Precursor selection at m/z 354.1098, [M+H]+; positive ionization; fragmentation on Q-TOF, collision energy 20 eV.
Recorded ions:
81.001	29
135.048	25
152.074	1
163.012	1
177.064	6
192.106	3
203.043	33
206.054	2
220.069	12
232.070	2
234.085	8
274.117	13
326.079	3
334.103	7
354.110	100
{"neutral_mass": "353.1021", "precursor_ion": "C13H19F3N3O3S+", "fragments": "334.103 C13H18F2N3O3S+; 274.117 C12H15F3N3O+; 234.085 C9H11F3N3O+; 220.069 C8H9F3N3O+; 203.043 C8H6F3N2O+; 177.064 C7H8F3N2+; 135.048 C5H11O2S+; 81.001 CH5O2S+", "neutral_losses": "FH (hydrogen fluoride) to 334.103", "formula": "C13H18F3N3O3S", "rdbe": "5", "groups": "amide, pyrazole, trifluoromethyl", "smiles": "CC(CCS(C)(=O)=O)NC(=O)c1cc(C(F)(F)F)nn1C1CC1"}
